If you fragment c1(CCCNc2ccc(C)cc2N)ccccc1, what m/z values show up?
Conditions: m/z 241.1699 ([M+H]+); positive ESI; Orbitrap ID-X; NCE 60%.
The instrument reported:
30-100%: m/z 91.054	122.084
5-30%: m/z 105.057	106.065	121.076
0-5%: m/z 78.046	79.054	94.065	104.049	123.091
